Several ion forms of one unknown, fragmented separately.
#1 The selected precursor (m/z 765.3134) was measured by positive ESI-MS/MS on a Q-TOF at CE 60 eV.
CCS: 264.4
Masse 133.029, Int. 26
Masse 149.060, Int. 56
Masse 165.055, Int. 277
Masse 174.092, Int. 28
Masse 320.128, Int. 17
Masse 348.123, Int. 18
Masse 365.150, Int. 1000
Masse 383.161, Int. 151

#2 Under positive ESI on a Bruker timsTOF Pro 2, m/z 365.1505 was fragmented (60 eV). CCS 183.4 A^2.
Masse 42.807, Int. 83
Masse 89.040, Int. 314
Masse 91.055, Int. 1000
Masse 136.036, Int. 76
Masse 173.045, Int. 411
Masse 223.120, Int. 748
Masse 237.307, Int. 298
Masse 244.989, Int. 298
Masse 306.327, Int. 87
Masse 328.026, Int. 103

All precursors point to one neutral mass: 382.1531 from 765.3134 as [2M+H]+, 382.1538 from 365.1505 as [M+H-H2O]+.
1. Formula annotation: C21H22N2O5
2. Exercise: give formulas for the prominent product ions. from the [2M+H]+ precursor, 383.161 C21H23N2O5+, 365.150 C21H21N2O4+, 165.055 C9H9O3+, 149.060 C9H9O2+
3. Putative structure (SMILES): COc1ccc(CNC(=O)C2CCN(c3ccc(C)cc3)C2=O)cc1C(=O)O
